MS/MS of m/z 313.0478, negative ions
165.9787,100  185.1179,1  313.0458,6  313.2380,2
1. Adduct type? [M-H]-
2. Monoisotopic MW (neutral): 314.0548
3. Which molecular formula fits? C16H14N2OS2
4. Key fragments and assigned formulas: 165.9787 C7H4NS2-
5. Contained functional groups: amide; benzene ring; thiophene; thiazole
6. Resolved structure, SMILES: Cc1ccc(C)c(NC(=O)c2cnc(-c3ccsc3)s2)c1
7. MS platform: Bruker timsTOF Pro 2
8. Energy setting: 20/40/60 eV combined
9. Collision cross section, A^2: 177.7
